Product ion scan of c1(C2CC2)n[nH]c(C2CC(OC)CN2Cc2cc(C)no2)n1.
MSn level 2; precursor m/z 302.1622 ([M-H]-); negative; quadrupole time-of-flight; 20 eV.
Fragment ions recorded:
84.045,"0.032";
134.071,"0.062";
158.073,"0.038";
162.067,"0.044";
173.082,"0.024";
175.098,"0.032";
185.083,"0.044";
187.099,"0.065";
207.125,"1.000";
219.124,"0.242";
229.110,"0.380";
261.135,"0.244";
302.162,"0.552"
CCS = 200.6
